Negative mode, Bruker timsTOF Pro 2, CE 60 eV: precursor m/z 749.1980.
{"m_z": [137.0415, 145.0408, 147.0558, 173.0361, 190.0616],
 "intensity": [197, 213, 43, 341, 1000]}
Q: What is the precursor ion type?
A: [2M-H]-
Q: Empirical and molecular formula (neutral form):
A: C18H15F2N3O4
Q: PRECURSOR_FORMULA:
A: C36H29F4N6O8-
Q: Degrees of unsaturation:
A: 12
Q: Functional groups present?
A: carboxylic acid; amide; benzene ring; imidazole; aryl fluoride
Q: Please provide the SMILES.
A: c1(=O)[nH]c2ccccc2n1CC(=O)NC(CC(=O)O)c1ccc(F)cc1F
Q: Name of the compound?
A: 3-(2,4-difluorophenyl)-3-[2-(2-oxo-2,3-dihydro-1H-1,3-benzodiazol-1-yl)acetamido]propanoic acid
